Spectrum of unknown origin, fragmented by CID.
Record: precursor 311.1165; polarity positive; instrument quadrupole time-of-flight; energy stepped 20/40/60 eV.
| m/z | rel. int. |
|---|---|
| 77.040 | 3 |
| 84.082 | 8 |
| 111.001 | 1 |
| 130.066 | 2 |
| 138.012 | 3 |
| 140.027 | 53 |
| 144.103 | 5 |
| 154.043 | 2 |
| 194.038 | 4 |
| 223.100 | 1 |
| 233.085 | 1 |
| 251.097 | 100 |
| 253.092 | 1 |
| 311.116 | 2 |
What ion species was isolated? [M+H]+
Diagnostic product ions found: 77.040 = phenyl
From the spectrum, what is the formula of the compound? C15H19ClN2O3
What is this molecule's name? methyl 2-{[1-(2-chlorophenyl)-2-oxopyrrolidin-3-yl]amino}butanoate
Canonical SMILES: CCC(NC1CCN(c2ccccc2Cl)C1=O)C(=O)OC
